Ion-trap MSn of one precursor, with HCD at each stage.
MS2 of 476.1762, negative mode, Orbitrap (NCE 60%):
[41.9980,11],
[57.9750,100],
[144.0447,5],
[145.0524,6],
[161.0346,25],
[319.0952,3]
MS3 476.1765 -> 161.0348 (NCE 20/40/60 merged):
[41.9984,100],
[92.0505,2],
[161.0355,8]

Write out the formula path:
C25H26N5O3S- -(C17H21N3OS)-> C8H5N2O2-
How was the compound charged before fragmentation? [M-H]-. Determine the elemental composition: C25H27N5O3S. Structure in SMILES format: CC(C)Cc1nnc(C(=O)Nc2cccc(C(=O)NCCc3c[nH]c4ccc(OC)cc34)c2)s1. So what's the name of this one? N-(3-{[2-(5-METHOXY-1H-INDOL-3-YL)ETHYL]CARBAMOYL}PHENYL)-5-(2-METHYLPROPYL)-1,3,4-THIADIAZOLE-2-CARBOXAMIDE.
